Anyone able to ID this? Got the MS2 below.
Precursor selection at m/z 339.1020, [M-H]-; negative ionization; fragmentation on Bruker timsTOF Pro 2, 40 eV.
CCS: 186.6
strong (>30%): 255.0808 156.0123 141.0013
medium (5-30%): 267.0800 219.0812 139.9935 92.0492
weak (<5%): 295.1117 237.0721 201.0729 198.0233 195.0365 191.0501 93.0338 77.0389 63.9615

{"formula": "C15H20N2O5S", "smiles": "O=C(O)c1ccc(S(=O)(=O)NCC2CN(C3CC3)CCO2)cc1"}
